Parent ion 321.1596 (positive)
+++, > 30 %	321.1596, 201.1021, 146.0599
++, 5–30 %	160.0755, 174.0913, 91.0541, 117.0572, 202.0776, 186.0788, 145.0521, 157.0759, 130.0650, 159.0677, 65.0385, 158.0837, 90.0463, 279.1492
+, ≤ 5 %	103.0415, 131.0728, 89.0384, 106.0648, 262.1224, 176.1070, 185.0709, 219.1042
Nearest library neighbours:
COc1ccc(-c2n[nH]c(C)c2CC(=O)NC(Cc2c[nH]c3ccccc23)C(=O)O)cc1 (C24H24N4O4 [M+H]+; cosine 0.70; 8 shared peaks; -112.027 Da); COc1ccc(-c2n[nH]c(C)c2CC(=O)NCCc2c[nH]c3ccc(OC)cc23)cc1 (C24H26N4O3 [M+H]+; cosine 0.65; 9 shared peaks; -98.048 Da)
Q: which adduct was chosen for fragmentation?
[M+H]+
Formula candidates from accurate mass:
C20H20N2O2 (-0.5 ppm), C10H18F2N8O2 (+0.8 ppm), C11H22FN6O2P (-0.8 ppm); 19 CHNOPSFCl formulas within 5 ppm
What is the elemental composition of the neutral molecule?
C20H20N2O2
Assign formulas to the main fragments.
201.1021 C12H13N2O+, 174.0913 C11H12NO+, 160.0755 C10H10NO+, 146.0599 C9H8NO+, 91.0541 C7H7+
Key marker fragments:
91.0541 = benzyl/tropylium
Resolved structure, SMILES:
COc1ccc2c(c1)C1=NN(C(C)=O)C(c3ccccc3)C1CC2
So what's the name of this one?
2-acetyl-8-methoxy-3-phenyl-3,3a,4,5-tetrahydro-2H-benzo[g]indazole
MS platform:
Orbitrap ID-X, MSn scans merged into one pseudo-MS2
Which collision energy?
NCE 20/40/45/60 merged
